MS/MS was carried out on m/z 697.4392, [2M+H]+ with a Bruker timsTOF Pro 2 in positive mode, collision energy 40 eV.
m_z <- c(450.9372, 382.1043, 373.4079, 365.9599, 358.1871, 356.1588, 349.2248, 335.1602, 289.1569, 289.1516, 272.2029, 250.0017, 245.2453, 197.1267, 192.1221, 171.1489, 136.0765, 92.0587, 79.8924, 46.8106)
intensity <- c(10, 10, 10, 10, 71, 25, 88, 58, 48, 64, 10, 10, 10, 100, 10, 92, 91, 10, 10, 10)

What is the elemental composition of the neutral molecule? C18H28N4O3
What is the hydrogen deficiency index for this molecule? 7
What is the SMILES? CCC(CCNC(=O)NCc1ccc(C)nc1OC)N1CCCC1=O
